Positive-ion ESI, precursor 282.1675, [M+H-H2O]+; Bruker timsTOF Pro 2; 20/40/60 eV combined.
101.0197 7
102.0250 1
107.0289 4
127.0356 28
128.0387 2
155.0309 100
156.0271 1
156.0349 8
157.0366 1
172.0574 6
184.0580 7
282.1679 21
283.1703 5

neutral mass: 299.1697
candidate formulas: C16H23F2NO2 (+3.7 ppm), C9H26N5O4P (-4.9 ppm), C13H27F2NO2S (-7.6 ppm), C15H25NO5 (-8.3 ppm); 17 CHNOPSFCl formulas within 10 ppm
formula: C16H23F2NO2
precursor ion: C16H22F2NO+
fragments: 184.0580 C9H8F2NO+, 172.0574 C8H8F2NO+, 155.0309 C8H5F2O+, 127.0356 C7H5F2+, 107.0289 C7H4F+
rdbe: 5
smiles: CCC(CC)(CCO)CNC(=O)c1cc(C)c(F)cc1F
